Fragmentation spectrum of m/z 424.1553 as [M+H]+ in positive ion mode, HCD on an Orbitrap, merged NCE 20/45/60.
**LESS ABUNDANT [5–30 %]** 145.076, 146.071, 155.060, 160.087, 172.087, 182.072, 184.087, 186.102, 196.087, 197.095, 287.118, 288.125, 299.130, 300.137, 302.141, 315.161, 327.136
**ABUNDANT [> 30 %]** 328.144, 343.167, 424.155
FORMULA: C20H21N7O2S
FRAGMENTS: 343.167 C20H19N6+; 328.144 C19H16N6+; 327.136 C19H15N6+
RDBE: 14
GROUPS: aniline nitrogen, sulfonamide, benzene ring, pyrazole, pyrimidine
SMILES: Cc1ccc(Nc2nccc(N(C)c3ccc4c(C)[nH]nc4c3)n2)cc1S(N)(=O)=O
NAME: VEGFR-2-IN-6
